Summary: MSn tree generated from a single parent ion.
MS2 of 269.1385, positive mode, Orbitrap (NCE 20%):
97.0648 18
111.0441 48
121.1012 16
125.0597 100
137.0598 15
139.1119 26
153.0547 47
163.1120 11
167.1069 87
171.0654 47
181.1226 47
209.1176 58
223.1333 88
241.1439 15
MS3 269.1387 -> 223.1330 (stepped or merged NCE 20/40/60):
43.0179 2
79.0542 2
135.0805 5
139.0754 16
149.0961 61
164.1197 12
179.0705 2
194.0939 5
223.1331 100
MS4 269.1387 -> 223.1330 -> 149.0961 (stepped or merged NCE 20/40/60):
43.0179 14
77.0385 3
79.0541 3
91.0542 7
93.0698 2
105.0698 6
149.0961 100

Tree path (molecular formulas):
C14H21O5+ -(CH2O2)-> C13H19O3+ -(C3H6O2)-> C10H13O+
Which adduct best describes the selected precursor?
[M+H-H2O]+
Anyone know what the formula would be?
C14H22O6
Name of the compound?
methyl 2-ethyl-4-[(3R,4R,5S)-5-hydroxy-4,5-dimethyl-2-oxooxolan-3-yl]-2-methyl-3-oxobutanoate
Proposed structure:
CCC(C)(C(=O)CC1C(=O)OC(C)(O)C1C)C(=O)OC
